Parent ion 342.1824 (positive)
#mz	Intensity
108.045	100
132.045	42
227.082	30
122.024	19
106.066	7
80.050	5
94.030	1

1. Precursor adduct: [M+H]+
2. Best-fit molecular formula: C19H23N3O3
3. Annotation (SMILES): C1(C)CN(Cc2ccccc2NC(=O)c2cccnc2O)CC(C)O1
4. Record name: N-{2-[(2,6-dimethylmorpholin-4-yl)methyl]phenyl}-2-hydroxypyridine-3-carboxamide
5. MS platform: Bruker timsTOF Pro 2
6. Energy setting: 40 eV
7. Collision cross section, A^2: 182.1
